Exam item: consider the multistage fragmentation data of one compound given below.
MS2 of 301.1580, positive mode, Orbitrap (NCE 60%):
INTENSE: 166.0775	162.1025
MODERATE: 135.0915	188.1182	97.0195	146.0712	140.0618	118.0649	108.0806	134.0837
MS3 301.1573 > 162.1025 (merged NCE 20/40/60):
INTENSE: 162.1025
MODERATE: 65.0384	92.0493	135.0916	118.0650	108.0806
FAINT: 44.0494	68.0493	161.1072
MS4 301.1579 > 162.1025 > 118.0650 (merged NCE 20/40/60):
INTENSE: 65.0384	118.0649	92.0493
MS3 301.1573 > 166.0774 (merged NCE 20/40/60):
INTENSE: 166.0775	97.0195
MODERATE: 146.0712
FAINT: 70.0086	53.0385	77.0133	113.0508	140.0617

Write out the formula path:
C15H18FN6+ -(C6H6FN3)-> C9H12N3+ -(CH4N2)-> C8H8N+
C15H18FN6+ -(C7H9N3)-> C8H9FN3+
Which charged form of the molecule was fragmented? [M+H]+. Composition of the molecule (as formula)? C15H17FN6. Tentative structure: Fc1cncnc1N1CCN(c2cc(C3CC3)ncn2)CC1.
